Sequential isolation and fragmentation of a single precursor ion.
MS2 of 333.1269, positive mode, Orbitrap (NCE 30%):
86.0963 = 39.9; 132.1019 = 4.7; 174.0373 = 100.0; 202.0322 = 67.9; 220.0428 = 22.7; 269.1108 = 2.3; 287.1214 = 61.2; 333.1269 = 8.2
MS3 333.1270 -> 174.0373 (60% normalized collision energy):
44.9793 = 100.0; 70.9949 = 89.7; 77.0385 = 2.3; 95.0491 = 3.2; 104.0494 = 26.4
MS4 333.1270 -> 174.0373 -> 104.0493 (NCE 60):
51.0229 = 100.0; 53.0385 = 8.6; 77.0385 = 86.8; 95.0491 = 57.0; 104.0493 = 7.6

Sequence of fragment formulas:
C17H21N2O3S+ -(C7H13NO3)-> C10H8NS+ -(C3H2S)-> C7H6N+
How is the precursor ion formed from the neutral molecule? [M+H]+. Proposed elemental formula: C17H20N2O3S. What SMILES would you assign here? CC(C)CC(NC(=O)Cc1csc(-c2ccccc2)n1)C(=O)O.
